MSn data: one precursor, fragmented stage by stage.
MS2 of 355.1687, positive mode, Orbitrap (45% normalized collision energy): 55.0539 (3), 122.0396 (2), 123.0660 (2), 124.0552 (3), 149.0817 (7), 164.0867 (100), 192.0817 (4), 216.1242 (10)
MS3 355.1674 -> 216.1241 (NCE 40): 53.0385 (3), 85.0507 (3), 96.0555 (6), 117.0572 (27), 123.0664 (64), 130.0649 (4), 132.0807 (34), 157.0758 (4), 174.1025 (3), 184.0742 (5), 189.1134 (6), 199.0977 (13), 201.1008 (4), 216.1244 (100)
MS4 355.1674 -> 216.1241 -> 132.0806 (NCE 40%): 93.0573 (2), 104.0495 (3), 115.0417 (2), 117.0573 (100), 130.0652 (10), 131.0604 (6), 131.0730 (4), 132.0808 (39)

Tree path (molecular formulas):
C18H20FN6O+ -(C7H6FNO)-> C11H14N5+ -(C2H4N4)-> C9H10N+
Q: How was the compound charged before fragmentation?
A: [M+H]+
Q: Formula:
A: C18H19FN6O
Q: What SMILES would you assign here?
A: CCc1cc(NC2CCCN(c3ccccc3F)C2=O)n2ncnc2n1
